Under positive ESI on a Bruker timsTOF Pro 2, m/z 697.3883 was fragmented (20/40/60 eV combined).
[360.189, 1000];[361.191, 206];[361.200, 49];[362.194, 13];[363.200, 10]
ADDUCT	[2M+Na]+
FORMULA	C17H27N3O4
